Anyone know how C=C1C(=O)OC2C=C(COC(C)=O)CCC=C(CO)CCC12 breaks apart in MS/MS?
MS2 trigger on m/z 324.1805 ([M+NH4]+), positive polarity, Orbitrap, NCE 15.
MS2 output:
229.1227 Th, 94 <C15H17O2+>
217.1228 Th, 77 <C14H17O2+>
211.1121 Th, 43 <C15H15O+>
201.1278 Th, 23 <C14H17O+>
199.1122 Th, 26 <C14H15O+>
183.1172 Th, 100 <C14H15+>
181.1016 Th, 14 <C14H13+>
171.1171 Th, 73 <C13H15+>
